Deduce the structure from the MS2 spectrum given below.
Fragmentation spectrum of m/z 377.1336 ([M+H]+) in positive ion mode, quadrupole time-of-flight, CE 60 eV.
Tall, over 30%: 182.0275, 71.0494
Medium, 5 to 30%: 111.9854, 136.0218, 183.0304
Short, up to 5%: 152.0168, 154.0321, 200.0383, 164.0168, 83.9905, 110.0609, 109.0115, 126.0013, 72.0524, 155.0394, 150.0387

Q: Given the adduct [M+H]+, what is the neutral mass? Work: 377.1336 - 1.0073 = 376.1263 Da.
Of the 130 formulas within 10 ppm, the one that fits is C19H21FN2O3S (+1.7 ppm, RDBE 10).
The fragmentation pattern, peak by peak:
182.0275 C8H8NO2S+, loss of C11H14FNO
164.0168 C8H6NOS+, loss of C11H16FNO2
154.0321 C7H8NOS+, loss of C12H14FNO2
152.0168 C7H6NOS+, loss of C12H16FNO2
136.0218 C7H6NS+, loss of C12H16FNO3
111.9854 C4H2NOS+, loss of C15H20FNO2
83.9905 C3H2NS+, loss of C16H20FNO3
71.0494 C4H7O+, loss of C15H15FN2O2S
Answer: C19H21FN2O3S, O=C(c1csc(C2CCCO2)n1)N1CCC(Oc2ccc(F)cc2)CC1
